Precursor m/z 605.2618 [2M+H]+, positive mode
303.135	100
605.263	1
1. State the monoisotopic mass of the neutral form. 302.1267
2. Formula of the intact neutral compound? C16H18N2O4
3. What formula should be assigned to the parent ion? C32H37N4O8+
4. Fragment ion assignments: 303.135 C16H19N2O4+
5. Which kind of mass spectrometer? Bruker timsTOF Pro 2
6. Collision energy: 20 eV
7. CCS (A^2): 223.0
